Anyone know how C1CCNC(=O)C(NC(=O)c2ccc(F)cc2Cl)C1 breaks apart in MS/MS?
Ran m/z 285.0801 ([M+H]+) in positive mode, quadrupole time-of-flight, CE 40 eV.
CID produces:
(84.081 19),(128.991 20),(156.001 5),(156.986 100)
